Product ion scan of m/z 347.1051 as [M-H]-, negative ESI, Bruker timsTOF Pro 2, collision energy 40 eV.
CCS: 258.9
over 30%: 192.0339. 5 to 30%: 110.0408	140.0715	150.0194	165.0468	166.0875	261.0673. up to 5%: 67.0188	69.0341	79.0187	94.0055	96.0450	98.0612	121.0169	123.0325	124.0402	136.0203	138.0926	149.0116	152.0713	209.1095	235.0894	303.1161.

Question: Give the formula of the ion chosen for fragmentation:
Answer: C17H16FN2O5-
Question: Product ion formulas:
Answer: 192.0339 C9H5FN2O2-; 166.0875 C9H12NO2-; 110.0408 C6H5FN-
Question: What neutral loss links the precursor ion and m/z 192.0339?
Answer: C8H11O3
Question: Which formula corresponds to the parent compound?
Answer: C17H17FN2O5
Question: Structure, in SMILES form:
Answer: CC(C)N(CC(=O)Nc1ccc(F)cc1)C(=O)c1ccc(C(=O)O)o1
